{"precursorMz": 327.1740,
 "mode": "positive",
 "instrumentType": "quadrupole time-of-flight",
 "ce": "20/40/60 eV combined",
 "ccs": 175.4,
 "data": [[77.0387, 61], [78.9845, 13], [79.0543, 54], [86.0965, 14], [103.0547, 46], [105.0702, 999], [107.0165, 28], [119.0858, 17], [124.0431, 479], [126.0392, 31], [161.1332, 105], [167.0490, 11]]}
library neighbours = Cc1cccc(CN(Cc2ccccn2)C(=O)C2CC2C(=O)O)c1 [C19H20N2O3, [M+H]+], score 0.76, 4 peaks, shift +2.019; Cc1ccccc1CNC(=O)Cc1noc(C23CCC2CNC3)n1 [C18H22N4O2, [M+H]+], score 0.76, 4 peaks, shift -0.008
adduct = [M+H]+
formula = C16H26N2O3S
fragments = 161.1332 C12H17+; 124.0431 C3H10NO2S+; 105.0702 C8H9+
diagnostic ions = 77.0387 = phenyl
groups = sulfone; urea; benzene ring
name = 3-(2-methanesulfonylethyl)-1-[3-methyl-1-(2-methylphenyl)butyl]urea
smiles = Cc1ccccc1C(CC(C)C)NC(=O)NCCS(C)(=O)=O
